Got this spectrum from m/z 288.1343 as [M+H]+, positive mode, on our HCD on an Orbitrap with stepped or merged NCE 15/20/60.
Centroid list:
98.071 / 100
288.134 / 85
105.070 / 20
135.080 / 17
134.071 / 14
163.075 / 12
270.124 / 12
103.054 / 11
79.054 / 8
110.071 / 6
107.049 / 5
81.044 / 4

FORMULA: C15H17N3O3
SMILES: c12cc(OC)ccc1OCC(C(=O)Nc1cc(C)[nH]n1)C2
